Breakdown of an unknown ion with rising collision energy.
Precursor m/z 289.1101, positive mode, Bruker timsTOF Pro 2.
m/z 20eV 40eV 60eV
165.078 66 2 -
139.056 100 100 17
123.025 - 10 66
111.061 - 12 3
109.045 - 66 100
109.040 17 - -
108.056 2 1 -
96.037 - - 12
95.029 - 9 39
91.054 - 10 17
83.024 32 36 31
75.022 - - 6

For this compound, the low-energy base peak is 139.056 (C8H8FO+) and the high-energy base peak is 109.045 (C7H6F+).
1. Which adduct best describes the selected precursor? [M+H]+
2. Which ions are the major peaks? 139.056 C8H8FO+, 123.025 C7H4FO+, 111.061 C7H8F+, 109.045 C7H6F+, 96.037 C6H5F+, 95.029 C6H4F+, 91.054 C7H7+, 83.024 C3H3N2O+
3. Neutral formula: C14H13FN4O2
4. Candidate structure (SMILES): COC(c1ccc(F)cc1)c1noc(-c2ccnn2C)n1
